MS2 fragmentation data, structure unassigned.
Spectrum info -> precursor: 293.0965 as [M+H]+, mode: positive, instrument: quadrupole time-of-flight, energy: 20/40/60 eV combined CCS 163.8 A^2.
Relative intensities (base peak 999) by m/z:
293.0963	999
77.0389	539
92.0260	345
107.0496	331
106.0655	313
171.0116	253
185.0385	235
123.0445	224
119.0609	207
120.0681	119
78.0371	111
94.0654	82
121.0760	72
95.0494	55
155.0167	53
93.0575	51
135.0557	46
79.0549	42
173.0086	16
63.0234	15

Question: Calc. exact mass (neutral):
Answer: 292.0882
Question: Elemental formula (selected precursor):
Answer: C14H17N2O3S+
Question: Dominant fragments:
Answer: 171.0116 C7H7O3S+, 107.0496 C7H7O+, 106.0655 C7H8N+, 92.0260 C6H4O+, 77.0389 C6H5+
Question: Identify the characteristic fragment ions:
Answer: 77.0389 = phenyl
Question: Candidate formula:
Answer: C14H16N2O3S
Question: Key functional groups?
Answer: methoxy, sulfonamide, benzene ring, pyridine
Question: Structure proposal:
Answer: COc1ccc(S(=O)(=O)NCCc2ccccn2)cc1
